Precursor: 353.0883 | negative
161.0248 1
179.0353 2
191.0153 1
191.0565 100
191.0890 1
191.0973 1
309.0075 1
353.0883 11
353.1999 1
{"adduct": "[M-H]-", "candidate_formulas": "C13H18F3N2O4P (-0.1 ppm), C16H18O9 (+1.4 ppm), C15H16F2N4O2S (-1.8 ppm), C8H19ClF3N6O2P (+2.3 ppm), C23H12F2N2 (-3.6 ppm); 56 CHNOPSFCl formulas within 5 ppm", "formula": "C16H18O9", "fragments": "191.0565 C7H11O6-", "neutral_losses": "C9H6O3 (a caffeoyl unit) to 191.0565", "class": "Alcohols and polyols", "np_class": "Shikimates and Phenylpropanoids > Phenylpropanoids (C6-C3)", "name": "1-Caffeoylquinic acid", "smiles": "C(=O)(O)C1(OC(=O)C=Cc2ccc(O)c(O)c2)CC(O)C(O)C(O)C1", "instrument": "Orbitrap ID-X", "collision_energy": "15% (normalized)"}
